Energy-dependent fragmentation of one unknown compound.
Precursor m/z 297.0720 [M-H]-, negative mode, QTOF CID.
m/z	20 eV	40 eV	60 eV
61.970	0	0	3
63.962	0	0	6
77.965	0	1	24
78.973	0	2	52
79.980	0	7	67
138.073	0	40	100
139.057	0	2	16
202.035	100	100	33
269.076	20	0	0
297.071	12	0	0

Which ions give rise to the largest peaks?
269.076 C12H14FN2O2S-, 202.035 C8H9FNO2S-, 79.980 H2NO2S-, 78.973 HNO2S-, 77.965 NO2S-
Elemental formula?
C13H15FN2O3S
Name:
4-fluoro-3,5-dimethyl-N-[2-(1,2-oxazol-4-yl)ethyl]benzene-1-sulfonamide
Structure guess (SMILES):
c1c(S(=O)(=O)NCCc2cnoc2)cc(C)c(F)c1C
